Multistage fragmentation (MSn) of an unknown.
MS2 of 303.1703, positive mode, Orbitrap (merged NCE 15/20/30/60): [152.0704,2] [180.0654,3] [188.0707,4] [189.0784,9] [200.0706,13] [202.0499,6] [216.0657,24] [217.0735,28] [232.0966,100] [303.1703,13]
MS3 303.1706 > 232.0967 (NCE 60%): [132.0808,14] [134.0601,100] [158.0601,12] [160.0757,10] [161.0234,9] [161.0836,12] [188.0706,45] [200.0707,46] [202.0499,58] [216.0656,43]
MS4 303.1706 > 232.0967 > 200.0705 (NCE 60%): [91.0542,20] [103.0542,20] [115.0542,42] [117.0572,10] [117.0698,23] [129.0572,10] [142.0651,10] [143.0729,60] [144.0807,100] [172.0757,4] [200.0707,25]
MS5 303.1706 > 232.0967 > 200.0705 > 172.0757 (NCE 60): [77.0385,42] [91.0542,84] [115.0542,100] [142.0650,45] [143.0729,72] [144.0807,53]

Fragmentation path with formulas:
C17H23N2O3+ -(C4H9N)-> C13H14NO3+ -(CH4O)-> C12H10NO2+ -(CO)-> C11H10NO+
{"adduct": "[M+H]+", "formula": "C17H22N2O3", "smiles": "COc1ccc(OC)c2c(=O)c(CN3CCCC3)c(C)[nH]c12"}
